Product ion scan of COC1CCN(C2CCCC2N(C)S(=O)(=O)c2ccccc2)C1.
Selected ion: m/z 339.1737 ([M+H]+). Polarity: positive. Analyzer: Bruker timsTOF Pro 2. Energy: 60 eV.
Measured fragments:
abundant: 77.039 [C6H5+]	136.113 [C9H14N+] | less abundant: 81.070 [C6H9+]	82.065 [C5H8N+]	94.065 [C6H8N+]	96.081 [C6H10N+]	97.089 [C6H11N+]	98.096 [C6H12N+]	108.081 [C7H10N+]	134.097 [C9H12N+]	140.107 [C8H14NO+]	141.001 [C6H5O2S+]	168.139 [C10H18NO+] | low abundance: 80.050 [C5H6N+]	91.055 [C7H7+]	95.073 [C6H9N+]
CCS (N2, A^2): 174.3
